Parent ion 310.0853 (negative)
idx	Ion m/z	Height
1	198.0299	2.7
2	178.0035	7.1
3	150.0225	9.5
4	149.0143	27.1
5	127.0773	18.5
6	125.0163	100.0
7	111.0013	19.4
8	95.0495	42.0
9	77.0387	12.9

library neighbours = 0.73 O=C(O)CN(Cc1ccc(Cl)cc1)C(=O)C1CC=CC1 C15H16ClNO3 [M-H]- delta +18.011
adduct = [M-H]-
formula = C15H18ClNO4
fragments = 127.0773 C7H11O2-, 125.0163 C7H6Cl-, 111.0013 C6H4Cl-, 95.0495 C6H7O-, 77.0387 C6H5-
smiles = COC1CC(C(=O)N(CC(=O)O)Cc2ccc(Cl)cc2)C1
instrument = Bruker timsTOF Pro 2
collision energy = 60 eV
ccs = 189.9
